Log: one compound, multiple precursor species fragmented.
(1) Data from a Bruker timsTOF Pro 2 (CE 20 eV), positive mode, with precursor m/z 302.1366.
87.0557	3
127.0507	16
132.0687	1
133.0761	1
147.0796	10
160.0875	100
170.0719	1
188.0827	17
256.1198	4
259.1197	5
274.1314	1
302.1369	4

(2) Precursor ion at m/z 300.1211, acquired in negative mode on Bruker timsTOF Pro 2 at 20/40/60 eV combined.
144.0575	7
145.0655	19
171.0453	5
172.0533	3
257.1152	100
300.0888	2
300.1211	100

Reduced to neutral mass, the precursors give 301.1293 from 302.1366 as [M+H]+, 301.1284 from 300.1211 as [M-H]-.
1. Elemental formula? C13H15N7O2
2. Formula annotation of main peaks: from the [M+H]+ precursor, 188.0827 C10H10N3O+, 160.0875 C9H10N3+, 127.0507 C5H7N2O2+
3. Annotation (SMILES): Cc1nnnn1-c1cccc(NCC(=O)N2CCNC2=O)c1
4. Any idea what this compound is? 1-(2-{[3-(5-methyl-1H-1,2,3,4-tetrazol-1-yl)phenyl]amino}acetyl)imidazolidin-2-one
